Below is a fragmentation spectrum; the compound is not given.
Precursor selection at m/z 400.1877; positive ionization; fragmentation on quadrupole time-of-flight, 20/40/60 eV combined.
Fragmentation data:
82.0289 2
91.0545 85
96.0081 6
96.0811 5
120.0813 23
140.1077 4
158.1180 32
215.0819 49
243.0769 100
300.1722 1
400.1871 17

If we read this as [M+H]+, the neutral should be 400.1877 - 1.0073 = 399.1804 Da.
Entry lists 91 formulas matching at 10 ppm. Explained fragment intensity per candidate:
C21H25N3O5 +2.5 ppm, 100%
C11H23F2N9O5 +3.5 ppm, 100%
C19H22FN7O2 -3.7 ppm, 100%
Tied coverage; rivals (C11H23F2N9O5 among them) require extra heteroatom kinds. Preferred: C21H25N3O5, +2.5 ppm, RDBE 11.
Fragment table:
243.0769 C13H11N2O3+, loss of C8H15NO2
215.0819 C12H11N2O2+, loss of C9H15NO3
158.1180 C8H16NO2+, loss of C13H10N2O3
120.0813 C8H10N+, loss of C13H16N2O5
91.0545 C7H7+, loss of C14H19N3O5; benzyl/tropylium
Here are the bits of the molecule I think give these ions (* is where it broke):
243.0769 *C(=O)Cn1c(=O)ccn(Cc2ccccc2)c1=O
215.0819 *Cn1c(=O)ccn(Cc2ccccc2)c1=O
158.1180 *N1CCCC(CCC(=O)O)C1
91.0545 *Cc1ccccc1
Formula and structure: C21H25N3O5; O=C(O)CCC1CCCN(C(=O)Cn2c(=O)ccn(Cc3ccccc3)c2=O)C1
